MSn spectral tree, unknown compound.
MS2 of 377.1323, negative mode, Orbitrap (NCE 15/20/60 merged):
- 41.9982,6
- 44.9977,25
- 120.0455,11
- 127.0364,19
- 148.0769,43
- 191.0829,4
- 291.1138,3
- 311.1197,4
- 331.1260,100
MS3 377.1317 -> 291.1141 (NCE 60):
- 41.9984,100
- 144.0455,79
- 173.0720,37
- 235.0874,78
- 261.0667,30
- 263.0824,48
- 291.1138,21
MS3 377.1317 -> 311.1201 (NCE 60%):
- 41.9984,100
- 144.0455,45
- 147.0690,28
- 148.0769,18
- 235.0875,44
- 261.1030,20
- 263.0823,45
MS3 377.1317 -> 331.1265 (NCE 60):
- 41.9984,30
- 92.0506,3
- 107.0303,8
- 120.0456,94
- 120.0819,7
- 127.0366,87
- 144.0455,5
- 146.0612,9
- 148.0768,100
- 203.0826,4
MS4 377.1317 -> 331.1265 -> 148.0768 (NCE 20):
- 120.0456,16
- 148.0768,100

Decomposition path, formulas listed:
C19H19F2N2O4- -(CH4F2O2)-> C18H15N2O2-
C19H19F2N2O4- -(CH3FO2)-> C18H16FN2O2-
C19H19F2N2O4- -(CH2O2)-> C18H17F2N2O2- -(C9H7F2NO)-> C9H10NO-
1. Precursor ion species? [M+HCOO]-
2. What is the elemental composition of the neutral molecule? C18H18F2N2O2
3. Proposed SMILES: [nH]1c2c(c(C(=O)NCCc3cccc(F)c3F)cc1=O)CCCC2
